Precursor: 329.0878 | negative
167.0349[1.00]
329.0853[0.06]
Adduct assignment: [M-H]-. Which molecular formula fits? C14H18O9. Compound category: Tannins / Hydrolyzable tannins. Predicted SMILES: COc1cc(C(=O)O)ccc1OC1OC(CO)C(O)C(O)C1O. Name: VANILLIC ACID 4-BETA-D-GLUCOSIDE. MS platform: Orbitrap ID-X. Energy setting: NCE 15.
